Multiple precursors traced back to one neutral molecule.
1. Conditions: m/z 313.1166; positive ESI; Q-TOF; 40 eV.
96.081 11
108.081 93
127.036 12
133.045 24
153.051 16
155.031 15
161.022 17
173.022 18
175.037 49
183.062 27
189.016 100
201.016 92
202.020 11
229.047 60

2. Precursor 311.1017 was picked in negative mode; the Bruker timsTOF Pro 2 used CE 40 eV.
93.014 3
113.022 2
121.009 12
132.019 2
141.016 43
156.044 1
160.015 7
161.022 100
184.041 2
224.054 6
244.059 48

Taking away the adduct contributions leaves 312.1093 from 313.1166 as [M+H]+; 312.1090 from 311.1017 as [M-H]-.
Neutral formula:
C15H15F3N2O2
Identify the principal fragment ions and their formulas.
from the [M-H]- precursor, 244.059 C11H9F3NO2-; 224.054 C11H8F2NO2-; 161.022 C7H4F3O-; 160.015 C7H3F3O-; 141.016 C7H3F2O-
Canonical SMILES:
C=CCOc1ccc(C(F)(F)F)cc1C(=O)NCC(C)C#N
